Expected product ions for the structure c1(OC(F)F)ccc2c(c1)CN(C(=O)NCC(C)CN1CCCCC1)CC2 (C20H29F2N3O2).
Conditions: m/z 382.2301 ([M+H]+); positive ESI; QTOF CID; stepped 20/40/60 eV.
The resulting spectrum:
above 30% of base peak: 183.1501 [C10H19N2O+]; 382.2311 [C20H30F2N3O2+]; 226.0682 [C11H10F2NO2+] | 5-30%: 297.1411 [C15H19F2N2O2+]; 158.0607; 208.0577 [C11H8F2NO+]; 176.0714 [C10H10NO2+]; 98.0965 [C6H12N+] | below 5%: 183.0620 [C10H9F2O+]; 86.0966 [C5H12N+]; 140.1437 [C9H18N+]; 133.0653 [C9H9O+]; 115.0547 [C9H7+]; 127.0869 [C6H11N2O+]; 130.0657 [C9H8N+]
